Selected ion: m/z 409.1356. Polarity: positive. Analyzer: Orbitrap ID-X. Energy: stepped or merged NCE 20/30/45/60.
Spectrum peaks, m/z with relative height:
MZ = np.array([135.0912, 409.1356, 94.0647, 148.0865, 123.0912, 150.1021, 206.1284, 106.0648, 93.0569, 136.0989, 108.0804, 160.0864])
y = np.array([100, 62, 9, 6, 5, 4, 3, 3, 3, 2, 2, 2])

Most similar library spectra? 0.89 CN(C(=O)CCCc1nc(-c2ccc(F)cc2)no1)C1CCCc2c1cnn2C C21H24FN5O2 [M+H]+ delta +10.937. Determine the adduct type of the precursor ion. [M+H]+. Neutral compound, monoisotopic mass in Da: 408.1290. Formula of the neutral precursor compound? C18H24N4O3S2. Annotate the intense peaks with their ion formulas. 148.0865 C8H10N3+, 135.0912 C8H11N2+, 94.0647 C6H8N+. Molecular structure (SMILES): CN(C)c1ccc(CNC(=O)C2CCN(S(=O)(=O)c3cccs3)CC2)cn1.
